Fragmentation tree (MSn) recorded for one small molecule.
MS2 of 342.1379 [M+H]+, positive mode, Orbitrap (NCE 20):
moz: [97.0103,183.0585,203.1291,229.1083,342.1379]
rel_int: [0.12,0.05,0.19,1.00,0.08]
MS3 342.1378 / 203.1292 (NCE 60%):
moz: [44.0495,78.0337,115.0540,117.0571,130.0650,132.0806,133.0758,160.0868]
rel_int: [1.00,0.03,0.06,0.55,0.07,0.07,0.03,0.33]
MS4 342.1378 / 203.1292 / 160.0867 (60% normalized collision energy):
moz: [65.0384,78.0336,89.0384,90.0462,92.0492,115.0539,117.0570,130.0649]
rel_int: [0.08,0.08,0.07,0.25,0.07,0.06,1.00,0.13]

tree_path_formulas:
C17H20N5OS+, minus C6H5NOS gives C11H15N4+, minus C2H5N gives C9H10N3+
formula: C17H19N5OS
smiles: Cc1cc(-c2cccnc2)nn1CCNC(=O)NCc1cccs1
